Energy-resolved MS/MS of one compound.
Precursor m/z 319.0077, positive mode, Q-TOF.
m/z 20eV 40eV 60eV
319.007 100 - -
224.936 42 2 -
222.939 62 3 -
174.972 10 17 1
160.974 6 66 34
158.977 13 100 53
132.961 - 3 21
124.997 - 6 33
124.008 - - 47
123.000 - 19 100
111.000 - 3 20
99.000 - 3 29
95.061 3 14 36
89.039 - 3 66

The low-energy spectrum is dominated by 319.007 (C12H13Cl2N2O2S+), the high-energy spectrum by 123.000 (C7H4Cl+).
Fragmented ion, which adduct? [M+H]+
Key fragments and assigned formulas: 222.939 C7H5Cl2O2S+, 158.977 C7H5Cl2+, 124.008 C7H5Cl+, 123.000 C7H4Cl+, 111.000 C6H4Cl+, 95.061 C5H7N2+, 89.039 C7H5+
Assigned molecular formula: C12H12Cl2N2O2S
Proposed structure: c1cc(S(=O)(=O)n2ccnc2CC)c(Cl)c(C)c1Cl
